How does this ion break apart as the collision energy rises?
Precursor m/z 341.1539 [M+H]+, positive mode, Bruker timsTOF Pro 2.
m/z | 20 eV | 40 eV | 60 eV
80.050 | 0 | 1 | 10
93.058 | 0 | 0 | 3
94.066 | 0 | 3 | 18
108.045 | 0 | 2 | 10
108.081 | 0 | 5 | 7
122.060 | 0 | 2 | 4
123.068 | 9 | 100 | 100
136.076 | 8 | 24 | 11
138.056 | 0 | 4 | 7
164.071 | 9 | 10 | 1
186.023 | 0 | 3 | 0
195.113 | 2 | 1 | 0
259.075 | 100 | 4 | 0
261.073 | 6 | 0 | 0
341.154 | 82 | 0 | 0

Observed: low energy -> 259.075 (C10H15N2O4S+) base peak; high energy -> 123.068 (C7H9NO+) base peak.
Question: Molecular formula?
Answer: C16H24N2O4S
Question: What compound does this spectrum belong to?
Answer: N-cyclohexyl-N-methyl-2-[(1-methyl-2-oxo-1,2-dihydropyridin-4-yl)methanesulfonyl]acetamide
Question: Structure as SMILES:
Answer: C1CCC(N(C)C(=O)CS(=O)(=O)Cc2ccn(C)c(=O)c2)CC1
